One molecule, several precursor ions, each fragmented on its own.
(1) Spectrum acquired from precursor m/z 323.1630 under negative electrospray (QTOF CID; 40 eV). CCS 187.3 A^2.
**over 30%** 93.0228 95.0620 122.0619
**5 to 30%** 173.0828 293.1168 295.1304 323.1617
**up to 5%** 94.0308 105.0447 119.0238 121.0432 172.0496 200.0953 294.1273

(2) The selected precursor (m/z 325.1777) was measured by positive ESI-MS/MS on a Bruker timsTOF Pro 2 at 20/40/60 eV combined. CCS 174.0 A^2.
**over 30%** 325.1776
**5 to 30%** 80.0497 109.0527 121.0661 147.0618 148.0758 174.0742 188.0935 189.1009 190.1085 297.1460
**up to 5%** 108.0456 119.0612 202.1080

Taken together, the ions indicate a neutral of 324.1703 from 323.1630 as [M-H]-; 324.1704 from 325.1777 as [M+H]+.
1. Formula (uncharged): C17H20N6O
2. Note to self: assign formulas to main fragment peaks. from the [M-H]- precursor, 295.1304 C15H15N6O-, 293.1168 C15H13N6O-, 173.0828 C9H9N4-, 122.0619 C7H8NO-, 95.0620 C5H7N2-
3. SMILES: CCOc1cc(CNc2cncc(-n3nc(C)cc3C)n2)ccn1
